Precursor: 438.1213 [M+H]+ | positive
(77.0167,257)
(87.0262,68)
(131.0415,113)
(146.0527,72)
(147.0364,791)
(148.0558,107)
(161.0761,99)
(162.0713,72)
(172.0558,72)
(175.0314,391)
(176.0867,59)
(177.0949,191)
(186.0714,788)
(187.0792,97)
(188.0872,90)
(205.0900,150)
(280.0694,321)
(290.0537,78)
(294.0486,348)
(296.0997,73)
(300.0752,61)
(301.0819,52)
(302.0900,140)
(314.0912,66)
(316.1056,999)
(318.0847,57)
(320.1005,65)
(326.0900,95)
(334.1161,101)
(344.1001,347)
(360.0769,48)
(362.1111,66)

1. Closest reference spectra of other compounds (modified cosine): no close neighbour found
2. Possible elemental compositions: C19H18F3N5O2S (+1.6 ppm), C18H29Cl2N3OS2 (+2.5 ppm), C16H16F5N5O4 (+4.1 ppm), C15H18F3N5O7 (-4.1 ppm); 120 CHNOPSFCl formulas within 5 ppm
3. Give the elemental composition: C19H18F3N5O2S
4. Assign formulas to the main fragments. 344.1001 C18H13F3N3O+; 316.1056 C17H13F3N3+; 186.0714 C12H9FN+
5. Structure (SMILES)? CC1OCC2(c3cc(NC(=O)c4cnc(C(F)F)cn4)ccc3F)N=C(N)SCC12
6. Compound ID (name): Elenbecestat
7. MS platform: Orbitrap ID-X
8. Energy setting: NCE 45%
